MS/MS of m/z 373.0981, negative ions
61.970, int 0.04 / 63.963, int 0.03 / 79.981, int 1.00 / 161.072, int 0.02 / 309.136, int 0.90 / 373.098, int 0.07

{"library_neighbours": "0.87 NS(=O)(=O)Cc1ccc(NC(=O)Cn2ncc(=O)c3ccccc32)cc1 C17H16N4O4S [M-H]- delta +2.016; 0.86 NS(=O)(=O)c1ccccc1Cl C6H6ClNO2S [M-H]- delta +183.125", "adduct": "[M-H]-", "formula": "C17H18N4O4S", "groups": "amide; sulfonamide; benzene ring; imidazole", "smiles": "Cn1c(=O)n(CC(=O)Nc2ccc(CS(N)(=O)=O)cc2)c2ccccc21", "instrument": "Bruker timsTOF Pro 2", "collision_energy": "20 eV", "ccs": "193.5"}
